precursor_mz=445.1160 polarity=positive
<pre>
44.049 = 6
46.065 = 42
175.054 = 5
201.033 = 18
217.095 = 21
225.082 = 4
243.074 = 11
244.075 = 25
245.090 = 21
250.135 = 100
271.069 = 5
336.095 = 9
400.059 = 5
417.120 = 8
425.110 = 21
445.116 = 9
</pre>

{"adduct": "[M+H]+", "candidate_formulas": "C11H25ClF3N6O3PS (0.0 ppm), C10H21ClF4N8O3S (+1.2 ppm), C17H22Cl2N6O4 (+1.7 ppm), C18H19F3N4O4S (+1.8 ppm), C19H26FN2O3PS2 (-4.3 ppm); 160 CHNOPSFCl formulas within 5 ppm", "formula": "C18H19F3N4O4S", "fragments": "425.110 C18H19F2N4O4S+; 244.075 C9H14N3O3S+; 46.065 C2H8N+", "neutral_losses": "FH (hydrogen fluoride) to 425.110", "smiles": "c1(C(F)(F)F)ccc(C2C(=O)NCCN2C(=O)c2cc(S(=O)(=O)N(C)C)c[nH]2)cc1", "instrument": "Orbitrap ID-X", "collision_energy": "20% (normalized)"}
